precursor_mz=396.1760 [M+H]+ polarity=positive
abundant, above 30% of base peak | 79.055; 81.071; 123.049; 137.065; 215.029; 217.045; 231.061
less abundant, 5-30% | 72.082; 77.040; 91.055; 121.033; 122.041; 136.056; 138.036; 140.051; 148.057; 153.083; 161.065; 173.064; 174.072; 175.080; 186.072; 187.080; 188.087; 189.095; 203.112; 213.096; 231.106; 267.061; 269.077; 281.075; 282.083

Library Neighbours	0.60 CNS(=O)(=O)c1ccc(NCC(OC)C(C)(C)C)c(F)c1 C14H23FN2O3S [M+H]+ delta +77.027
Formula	C19H26FN3O3S
Smiles	CNS(=O)(=O)c1ccc(N2CCC3(CC2)CC3C(=O)N(C)C2CC2)c(F)c1
Instrument	Bruker timsTOF Pro 2
Collision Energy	60 eV
Ccs	195.8
